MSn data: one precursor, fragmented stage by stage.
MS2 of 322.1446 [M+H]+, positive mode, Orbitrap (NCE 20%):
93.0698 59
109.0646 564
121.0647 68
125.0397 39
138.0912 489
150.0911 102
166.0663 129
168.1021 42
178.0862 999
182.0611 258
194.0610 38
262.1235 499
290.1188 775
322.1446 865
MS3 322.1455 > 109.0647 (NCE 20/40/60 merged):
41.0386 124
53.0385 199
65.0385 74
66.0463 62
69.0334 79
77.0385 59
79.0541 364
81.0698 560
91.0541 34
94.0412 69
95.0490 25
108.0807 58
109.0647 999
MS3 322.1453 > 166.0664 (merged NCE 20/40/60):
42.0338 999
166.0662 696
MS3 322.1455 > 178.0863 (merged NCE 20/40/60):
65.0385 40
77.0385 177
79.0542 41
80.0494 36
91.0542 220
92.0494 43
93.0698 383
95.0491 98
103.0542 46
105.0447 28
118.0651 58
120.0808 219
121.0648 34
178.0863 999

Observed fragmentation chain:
C17H21FNO4+ -(C10H12FNO3)-> C7H9O+
C17H21FNO4+ -(C8H12O3)-> C9H9FNO+
C17H21FNO4+ -(C7H9FO2)-> C10H12NO2+
{"formula": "C17H20FNO4", "smiles": "COC(=O)C1CC12CCN(C(=O)COc1ccc(F)cc1)CC2"}
